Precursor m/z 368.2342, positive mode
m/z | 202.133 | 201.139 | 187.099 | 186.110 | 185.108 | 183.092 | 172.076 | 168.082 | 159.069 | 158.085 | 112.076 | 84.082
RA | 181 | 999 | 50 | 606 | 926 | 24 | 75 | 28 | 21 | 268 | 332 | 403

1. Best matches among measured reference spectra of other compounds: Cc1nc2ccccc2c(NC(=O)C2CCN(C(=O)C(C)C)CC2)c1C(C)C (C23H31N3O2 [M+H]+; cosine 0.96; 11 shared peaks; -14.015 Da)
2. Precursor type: [M+H]+
3. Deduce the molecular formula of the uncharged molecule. C22H29N3O2
4. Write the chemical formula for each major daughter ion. 201.139 C13H17N2+, 185.108 C12H13N2+, 158.085 C10H10N2+, 112.076 C6H10NO+, 84.082 C5H10N+
5. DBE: 10
6. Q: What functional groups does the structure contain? amide, benzene ring, pyridine, piperidine
7. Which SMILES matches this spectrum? CCC(=O)N1CCCC(C(=O)Nc2c(C(C)C)c(C)nc3ccccc23)C1
8. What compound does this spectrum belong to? N-[2-methyl-3-(propan-2-yl)quinolin-4-yl]-1-propanoylpiperidine-3-carboxamide
9. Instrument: Bruker timsTOF Pro 2
10. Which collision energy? 60 eV
11. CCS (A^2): 188.8
